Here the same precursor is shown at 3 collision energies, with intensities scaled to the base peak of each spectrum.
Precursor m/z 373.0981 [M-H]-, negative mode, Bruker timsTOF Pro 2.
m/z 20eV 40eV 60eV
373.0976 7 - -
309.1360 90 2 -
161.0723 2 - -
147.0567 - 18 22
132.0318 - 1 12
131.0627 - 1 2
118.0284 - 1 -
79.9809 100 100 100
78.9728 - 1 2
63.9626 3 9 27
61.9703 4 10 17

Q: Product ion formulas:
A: 147.0567 C8H7N2O-, 79.9809 H2NO2S-, 63.9626 O2S-, 61.9703 NOS-
Q: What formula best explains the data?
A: C17H18N4O4S
Q: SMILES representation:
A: c1cc(CS(N)(=O)=O)ccc1NC(=O)Cn1c(=O)n(C)c2ccccc21
